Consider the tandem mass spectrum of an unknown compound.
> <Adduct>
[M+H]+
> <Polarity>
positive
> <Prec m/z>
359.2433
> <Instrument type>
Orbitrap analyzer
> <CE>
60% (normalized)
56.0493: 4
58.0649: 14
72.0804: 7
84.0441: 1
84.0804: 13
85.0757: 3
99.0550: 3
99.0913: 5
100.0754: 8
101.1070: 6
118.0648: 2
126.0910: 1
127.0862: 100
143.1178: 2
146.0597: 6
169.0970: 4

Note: [M+H]+ assumed; M = 359.2433 - 1.0073 = 358.2360 Da.
5 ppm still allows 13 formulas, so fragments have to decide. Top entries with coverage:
C15H30F4N4O +1.3 ppm, 34%
C10H28F2N10O2 -1.3 ppm, 34%
C13H27FN10O +1.9 ppm, 94%
C20H30N4O2 -2.4 ppm, 100%
The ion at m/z 169.0970 discriminates the candidates: C20H30N4O2 gives C8H13N2O2+, while C13H27FN10O offers no subformula.
C20H30N4O2 (-2.4 ppm, RDBE 8) gives the best fit to the product ions.
Subformula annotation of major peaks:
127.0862 C6H11N2O+, loss of C14H20N2O
100.0754 C5H10NO+, loss of C15H21N3O
84.0804 C5H10N+, loss of C15H21N3O2
72.0804 C4H10N+, loss of C16H21N3O2
58.0649 C3H8N+, loss of C17H23N3O2
Parts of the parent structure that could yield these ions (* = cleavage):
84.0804 *C(*)N1CCCC1
72.0804 *N1CCCC1
In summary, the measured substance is CC(=O)N1CCCN(C(=O)NCC(c2ccccc2)N2CCCC2)CC1, of composition C20H30N4O2.
